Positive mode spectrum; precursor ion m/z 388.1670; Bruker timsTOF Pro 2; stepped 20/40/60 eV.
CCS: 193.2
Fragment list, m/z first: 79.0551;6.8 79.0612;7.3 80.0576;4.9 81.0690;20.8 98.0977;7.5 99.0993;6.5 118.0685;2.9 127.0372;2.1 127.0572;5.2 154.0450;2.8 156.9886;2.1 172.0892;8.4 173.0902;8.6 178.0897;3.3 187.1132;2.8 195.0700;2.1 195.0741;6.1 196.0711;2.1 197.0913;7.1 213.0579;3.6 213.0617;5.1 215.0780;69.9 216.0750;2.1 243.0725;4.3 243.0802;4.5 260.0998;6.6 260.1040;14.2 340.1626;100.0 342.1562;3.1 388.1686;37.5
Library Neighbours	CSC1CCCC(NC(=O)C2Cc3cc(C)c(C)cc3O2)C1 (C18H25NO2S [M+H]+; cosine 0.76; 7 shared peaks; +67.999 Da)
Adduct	[M+H]+
Formula	C18H24F3N3OS
Neutral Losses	CH4S (methanethiol) to 340.1626
Smiles	CSC1CCCC(NC(=O)C2CCc3nc(C)nc(C(F)(F)F)c3C2)C1
